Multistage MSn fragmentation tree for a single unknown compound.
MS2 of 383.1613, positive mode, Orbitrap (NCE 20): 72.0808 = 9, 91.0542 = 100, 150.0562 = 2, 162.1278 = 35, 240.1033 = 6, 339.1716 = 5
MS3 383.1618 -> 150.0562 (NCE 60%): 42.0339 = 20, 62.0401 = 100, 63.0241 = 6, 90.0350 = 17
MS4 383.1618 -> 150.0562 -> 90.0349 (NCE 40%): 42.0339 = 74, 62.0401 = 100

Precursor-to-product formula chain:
C18H24FN2O6+ -(C13H15NO3)-> C5H9FNO3+ -(C2H4O2)-> C3H5FNO+
{"adduct": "[M+H]+", "formula": "C18H23FN2O6", "smiles": "CC(C)C(NC(=O)OCc1ccccc1)C(=O)NC(CC(=O)O)C(=O)CF"}
